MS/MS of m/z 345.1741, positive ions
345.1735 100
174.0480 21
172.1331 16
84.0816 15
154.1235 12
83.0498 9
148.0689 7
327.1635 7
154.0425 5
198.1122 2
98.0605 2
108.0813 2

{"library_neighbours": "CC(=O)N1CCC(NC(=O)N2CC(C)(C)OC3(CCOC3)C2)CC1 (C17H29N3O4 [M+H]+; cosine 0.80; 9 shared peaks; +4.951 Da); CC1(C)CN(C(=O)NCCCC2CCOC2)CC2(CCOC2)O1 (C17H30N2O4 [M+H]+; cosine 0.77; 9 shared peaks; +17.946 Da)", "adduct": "[M+H]+", "neutral_mass": "344.1660", "formula": "C15H22F2N4O3", "smiles": "CC1(C)CN(C(=O)Nc2ccn(CC(F)F)n2)CC2(CCOC2)O1", "instrument": "Bruker timsTOF Pro 2", "collision_energy": "stepped 20/40/60 eV", "ccs": "179.3"}
